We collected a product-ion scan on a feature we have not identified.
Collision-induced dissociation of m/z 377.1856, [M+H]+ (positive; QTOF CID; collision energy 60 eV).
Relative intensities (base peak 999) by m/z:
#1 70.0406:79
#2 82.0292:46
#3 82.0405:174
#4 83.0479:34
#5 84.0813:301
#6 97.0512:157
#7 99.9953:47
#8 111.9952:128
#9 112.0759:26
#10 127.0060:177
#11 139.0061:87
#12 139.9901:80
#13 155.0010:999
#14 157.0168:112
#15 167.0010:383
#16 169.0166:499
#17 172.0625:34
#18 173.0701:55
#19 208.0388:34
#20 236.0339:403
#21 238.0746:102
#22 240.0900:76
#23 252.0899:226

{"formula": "C18H25ClN6O", "smiles": "CC(C)(C)n1ncnc1CNc1ncc(C(=O)N2CCCCC2)cc1Cl"}
